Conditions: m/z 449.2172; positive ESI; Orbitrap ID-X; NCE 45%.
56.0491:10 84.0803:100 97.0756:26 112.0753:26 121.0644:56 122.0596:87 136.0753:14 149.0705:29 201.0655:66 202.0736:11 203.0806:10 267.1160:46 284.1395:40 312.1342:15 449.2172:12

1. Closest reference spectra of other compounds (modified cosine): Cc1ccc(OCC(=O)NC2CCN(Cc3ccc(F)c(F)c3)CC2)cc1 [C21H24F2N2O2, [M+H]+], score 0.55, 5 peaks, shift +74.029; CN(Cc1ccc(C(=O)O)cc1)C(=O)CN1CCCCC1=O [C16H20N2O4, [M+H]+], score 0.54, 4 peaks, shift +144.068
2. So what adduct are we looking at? [M+H]+
3. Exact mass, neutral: 448.2111
4. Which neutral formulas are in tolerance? C27H35Cl2F (-0.1 ppm), C25H28N4O4 (-2.5 ppm), C18H34ClN6O3P (-4.3 ppm); 83 CHNOPSFCl formulas within 5 ppm
5. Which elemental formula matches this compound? C25H28N4O4
6. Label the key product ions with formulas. 201.0655 C11H9N2O2+, 122.0596 C7H8NO+, 84.0803 C5H10N+
7. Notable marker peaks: 84.0803 = tetrahydropyridinium (piperidine type)
8. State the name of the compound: 1-[1-(4-METHOXYPHENYL)-6-OXO-1,6-DIHYDROPYRIDAZIN-3-YL]-N-[(3-METHOXYPHENYL)METHYL]PIPERIDINE-3-CARBOXAMIDE
9. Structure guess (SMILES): c1ccc(CNC(=O)C2CCCN(c3ccc(=O)n(-c4ccc(OC)cc4)n3)C2)cc1OC
